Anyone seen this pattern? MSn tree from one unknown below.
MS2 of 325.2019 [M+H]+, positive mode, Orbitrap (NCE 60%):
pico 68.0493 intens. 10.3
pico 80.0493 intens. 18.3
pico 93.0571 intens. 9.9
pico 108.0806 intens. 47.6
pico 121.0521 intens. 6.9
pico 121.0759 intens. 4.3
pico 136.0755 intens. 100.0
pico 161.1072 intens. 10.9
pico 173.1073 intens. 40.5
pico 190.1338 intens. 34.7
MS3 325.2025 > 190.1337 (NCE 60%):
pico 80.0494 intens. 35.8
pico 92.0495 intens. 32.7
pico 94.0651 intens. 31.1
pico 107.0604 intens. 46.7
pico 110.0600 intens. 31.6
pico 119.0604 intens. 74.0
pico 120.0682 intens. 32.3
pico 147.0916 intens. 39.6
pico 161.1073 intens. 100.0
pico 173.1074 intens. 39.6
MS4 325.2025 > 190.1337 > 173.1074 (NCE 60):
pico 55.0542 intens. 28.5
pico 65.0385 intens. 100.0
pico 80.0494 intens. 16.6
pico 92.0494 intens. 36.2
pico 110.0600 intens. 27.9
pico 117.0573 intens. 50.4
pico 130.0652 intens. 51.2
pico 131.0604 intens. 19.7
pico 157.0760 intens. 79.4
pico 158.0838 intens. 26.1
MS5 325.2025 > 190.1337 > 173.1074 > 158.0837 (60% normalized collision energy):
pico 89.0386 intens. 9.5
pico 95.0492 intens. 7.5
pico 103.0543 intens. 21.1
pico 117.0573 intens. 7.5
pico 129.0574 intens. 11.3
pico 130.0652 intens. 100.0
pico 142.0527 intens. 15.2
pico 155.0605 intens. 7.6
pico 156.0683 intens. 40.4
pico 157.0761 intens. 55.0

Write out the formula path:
C19H25N4O+ -(C8H9NO)-> C11H16N3+ -(H3N)-> C11H13N2+ -(CH3)-> C10H10N2+
Formula	C19H24N4O
Smiles	CC(C)c1[nH]ccc1C(=O)N1Cc2ncccc2N2CCCC2C1
